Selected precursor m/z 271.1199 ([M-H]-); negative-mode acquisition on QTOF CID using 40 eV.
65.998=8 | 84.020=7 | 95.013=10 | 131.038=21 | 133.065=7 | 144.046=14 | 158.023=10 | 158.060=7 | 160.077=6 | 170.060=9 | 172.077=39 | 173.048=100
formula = C14H16N4O2
smiles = COc1ccccc1C1CCN(C(=O)c2c[nH]nn2)C1
name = 4-[3-(2-methoxyphenyl)pyrrolidine-1-carbonyl]-1H-1,2,3-triazole
